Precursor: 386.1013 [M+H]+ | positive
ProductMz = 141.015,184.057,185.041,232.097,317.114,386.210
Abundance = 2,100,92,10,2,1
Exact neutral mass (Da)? 385.0937
Candidate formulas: C9H17F5N5O4P (+0.5 ppm), C18H15F4NO4 (+0.8 ppm), C21H14F3NO3 (+3.8 ppm), C15H23Cl2F2N3S (-4.6 ppm); 75 CHNOPSFCl formulas within 5 ppm
Which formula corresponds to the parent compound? C18H15F4NO4
What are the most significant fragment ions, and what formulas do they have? 185.041 C9H7F2O2+, 184.057 C9H8F2NO+
Structural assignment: O=C(NCCOCCOC(=O)c1ccc(F)c(F)c1)c1ccc(F)c(F)c1
Instrument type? Orbitrap ID-X
Energy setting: NCE 15%
